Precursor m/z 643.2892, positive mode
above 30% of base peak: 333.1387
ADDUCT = [2M+Na]+
NEUTRAL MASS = 310.1493
FORMULA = C16H20F2N2O2
INSTRUMENT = Bruker timsTOF Pro 2
COLLISION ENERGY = 20 eV
CCS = 255.1
